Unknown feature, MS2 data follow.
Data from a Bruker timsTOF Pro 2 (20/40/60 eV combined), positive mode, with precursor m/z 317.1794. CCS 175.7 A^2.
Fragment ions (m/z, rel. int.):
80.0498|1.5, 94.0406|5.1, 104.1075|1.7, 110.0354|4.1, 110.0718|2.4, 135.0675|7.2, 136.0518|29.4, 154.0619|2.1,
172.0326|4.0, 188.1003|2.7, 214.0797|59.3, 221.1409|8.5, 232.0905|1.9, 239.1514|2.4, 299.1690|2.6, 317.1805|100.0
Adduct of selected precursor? [M+H]+. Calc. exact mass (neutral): 316.1711. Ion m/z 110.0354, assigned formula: C4H4N3O+. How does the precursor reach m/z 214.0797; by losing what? C5H13NO. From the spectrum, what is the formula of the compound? C14H22F2N4O2. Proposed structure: CC1CC(C(F)F)n2ncc(C(=O)NC(CO)C(C)C)c2N1.
